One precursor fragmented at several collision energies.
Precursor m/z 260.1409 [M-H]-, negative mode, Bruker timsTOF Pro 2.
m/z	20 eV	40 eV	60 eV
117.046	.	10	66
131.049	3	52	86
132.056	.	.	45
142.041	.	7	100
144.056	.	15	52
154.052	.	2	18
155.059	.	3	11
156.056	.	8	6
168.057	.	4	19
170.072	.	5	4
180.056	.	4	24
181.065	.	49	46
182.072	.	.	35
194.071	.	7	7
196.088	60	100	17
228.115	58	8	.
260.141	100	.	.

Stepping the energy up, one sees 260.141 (C14H18N3O2-) lose its lead to 142.041 (C8H4N3-).
{"fragments": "228.115 C13H14N3O-; 196.088 C12H10N3-; 182.072 C11H8N3-; 180.056 C11H6N3-; 168.057 C10H6N3-; 155.059 C10H7N2-; 154.052 C10H6N2-; 144.056 C8H6N3-", "formula": "C14H19N3O2", "smiles": "C1C(OC)CC(COC)N1c1nc2ccccc2[nH]1"}
